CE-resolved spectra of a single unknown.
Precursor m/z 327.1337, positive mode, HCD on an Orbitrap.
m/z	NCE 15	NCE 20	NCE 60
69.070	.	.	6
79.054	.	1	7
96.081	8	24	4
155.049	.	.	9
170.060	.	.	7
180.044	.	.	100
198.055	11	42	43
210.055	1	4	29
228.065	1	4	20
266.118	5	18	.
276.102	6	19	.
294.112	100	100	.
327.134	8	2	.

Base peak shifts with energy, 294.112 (C18H16NO3+) first, then 180.044 (C12H6NO+) at the top of the ramp.
1. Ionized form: [M+H]+
2. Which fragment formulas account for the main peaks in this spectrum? 294.112 C18H16NO3+; 276.102 C18H14NO2+; 266.118 C17H16NO2+; 210.055 C13H8NO2+; 198.055 C12H8NO2+; 180.044 C12H6NO+; 96.081 C6H10N+
3. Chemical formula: C18H18N2O4
4. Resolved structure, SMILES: O=C(CCCCCN1C(=O)c2cccc3cccc(c23)C1=O)NO
5. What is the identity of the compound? scriptaid
